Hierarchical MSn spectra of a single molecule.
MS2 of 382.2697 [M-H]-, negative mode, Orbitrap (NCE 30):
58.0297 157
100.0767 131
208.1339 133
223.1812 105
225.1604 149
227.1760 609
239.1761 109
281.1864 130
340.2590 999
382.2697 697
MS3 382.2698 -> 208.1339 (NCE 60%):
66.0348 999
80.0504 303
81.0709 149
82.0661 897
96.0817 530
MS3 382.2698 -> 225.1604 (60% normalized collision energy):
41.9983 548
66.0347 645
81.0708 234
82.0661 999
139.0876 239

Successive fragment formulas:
C20H36N3O4- -(C8H18N2O2)-> C12H18NO2-
C20H36N3O4- -(C8H15NO2)-> C12H21N2O2-
FORMULA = C20H37N3O4
CLASS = Amino acids, peptides, and analogues
SMILES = C(=O)C(CCCC)NC(=O)C(CC(C)C)NC(=O)C(CC(C)C)NC(C)=O
NAME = Calpain inhibitor I
